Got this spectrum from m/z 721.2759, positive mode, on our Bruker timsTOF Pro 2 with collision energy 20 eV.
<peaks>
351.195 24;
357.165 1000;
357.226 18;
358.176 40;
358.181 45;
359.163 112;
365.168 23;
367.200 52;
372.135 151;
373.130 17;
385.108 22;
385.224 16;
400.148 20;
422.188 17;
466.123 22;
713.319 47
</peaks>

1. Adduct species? [2M+Na]+
2. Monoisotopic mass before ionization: 349.1426
3. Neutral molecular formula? C20H19N3O3
